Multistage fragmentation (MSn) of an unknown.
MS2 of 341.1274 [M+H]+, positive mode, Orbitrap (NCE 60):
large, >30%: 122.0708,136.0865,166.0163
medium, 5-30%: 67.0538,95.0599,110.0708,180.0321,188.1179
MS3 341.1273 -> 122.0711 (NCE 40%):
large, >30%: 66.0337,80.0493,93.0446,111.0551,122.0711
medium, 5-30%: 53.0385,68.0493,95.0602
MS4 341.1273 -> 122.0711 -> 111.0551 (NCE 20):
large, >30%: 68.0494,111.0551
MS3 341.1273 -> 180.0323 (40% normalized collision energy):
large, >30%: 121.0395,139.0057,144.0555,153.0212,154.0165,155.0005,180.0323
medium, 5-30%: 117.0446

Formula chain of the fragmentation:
C17H18ClN6+ -(C11H10ClN3)-> C6H8N3+
C17H18ClN6+ -(C9H11N3)-> C8H7ClN3+
formula: C17H17ClN6
smiles: Cc1ccnc(N2CC3CN(c4ncc(C#N)cc4Cl)CC3C2)n1
